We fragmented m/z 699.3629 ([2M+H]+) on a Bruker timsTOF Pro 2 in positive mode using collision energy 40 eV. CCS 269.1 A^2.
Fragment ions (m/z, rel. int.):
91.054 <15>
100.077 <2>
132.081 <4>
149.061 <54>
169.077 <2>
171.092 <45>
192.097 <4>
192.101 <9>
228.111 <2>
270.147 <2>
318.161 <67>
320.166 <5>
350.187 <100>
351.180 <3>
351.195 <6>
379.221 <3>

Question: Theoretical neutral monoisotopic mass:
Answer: 349.1790
Question: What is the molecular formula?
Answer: C21H23N3O2
Question: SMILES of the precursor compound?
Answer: COCc1ccc(C(=O)N(C)Cc2cnn(Cc3ccccc3)c2)cc1
Question: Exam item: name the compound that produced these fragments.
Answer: N-[(1-benzyl-1H-pyrazol-4-yl)methyl]-4-(methoxymethyl)-N-methylbenzamide
